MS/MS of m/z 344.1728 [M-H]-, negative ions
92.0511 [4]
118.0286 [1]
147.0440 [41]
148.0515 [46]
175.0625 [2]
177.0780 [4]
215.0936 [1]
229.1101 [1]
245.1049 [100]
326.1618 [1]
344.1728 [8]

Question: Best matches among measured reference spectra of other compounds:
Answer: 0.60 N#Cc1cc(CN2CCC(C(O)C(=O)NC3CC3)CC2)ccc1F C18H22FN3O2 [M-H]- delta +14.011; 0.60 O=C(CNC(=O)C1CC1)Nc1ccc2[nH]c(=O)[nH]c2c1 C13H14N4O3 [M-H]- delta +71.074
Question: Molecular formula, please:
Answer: C17H23N5O3
Question: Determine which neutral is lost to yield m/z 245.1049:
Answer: C5H9NO
Question: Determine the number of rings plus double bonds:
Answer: 9
Question: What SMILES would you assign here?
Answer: O=C(N1CCCC1)C1(O)CCCN(Cc2cc(=O)n3nccc3[nH]2)C1
Question: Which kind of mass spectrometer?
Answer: Bruker timsTOF Pro 2
Question: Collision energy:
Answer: 40 eV
Question: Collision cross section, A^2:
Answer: 180.3
